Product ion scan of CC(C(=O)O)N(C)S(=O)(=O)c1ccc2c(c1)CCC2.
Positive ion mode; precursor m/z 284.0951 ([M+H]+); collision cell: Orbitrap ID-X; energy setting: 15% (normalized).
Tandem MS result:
(238.090 100%)
(58.065 75%)
(181.032 13%)
(224.126 5%)
(284.096 3%)
